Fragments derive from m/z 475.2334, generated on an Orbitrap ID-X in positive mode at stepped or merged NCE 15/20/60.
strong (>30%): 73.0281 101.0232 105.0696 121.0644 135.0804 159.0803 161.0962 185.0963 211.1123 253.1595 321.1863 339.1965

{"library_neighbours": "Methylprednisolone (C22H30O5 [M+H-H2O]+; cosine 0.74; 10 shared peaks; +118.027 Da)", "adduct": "[M+H]+", "neutral_mass": "474.2254", "formula": "C26H34O8", "fragments": "321.1863 C22H25O2+; 161.0962 C11H13O+; 135.0804 C9H11O+; 121.0644 C8H9O+; 101.0232 C4H5O3+", "rdbe": "10", "class": "Lipids and lipid-like molecules > Steroids and steroid derivatives > Pregnane steroids", "smiles": "CC1CC2C(C(O)CC3(C)C2CCC3(O)C(=O)COC(=O)CCC(=O)O)C2(C)C=CC(=O)C=C12", "name": "Methylprednisolone hemisuccinate"}
